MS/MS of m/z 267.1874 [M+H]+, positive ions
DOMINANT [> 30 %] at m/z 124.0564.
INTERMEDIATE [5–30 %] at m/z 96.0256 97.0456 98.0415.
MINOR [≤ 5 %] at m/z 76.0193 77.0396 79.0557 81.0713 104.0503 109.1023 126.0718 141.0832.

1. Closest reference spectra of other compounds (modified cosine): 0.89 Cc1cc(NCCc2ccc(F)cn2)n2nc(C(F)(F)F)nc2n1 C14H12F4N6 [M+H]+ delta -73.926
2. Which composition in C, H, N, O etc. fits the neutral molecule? C15H23FN2O
3. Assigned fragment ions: 124.0564 C7H7FN+; 109.1023 C8H13+; 98.0415 C5H5FN+; 96.0256 C5H3FN+; 81.0713 C6H9+
4. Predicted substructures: alcohol, secondary amine, pyridine, aryl fluoride
5. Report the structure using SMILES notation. CC(NCC1(C(O)C(C)C)CC1)c1cncc(F)c1
6. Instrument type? Bruker timsTOF Pro 2
7. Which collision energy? 40 eV
8. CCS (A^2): 164.3
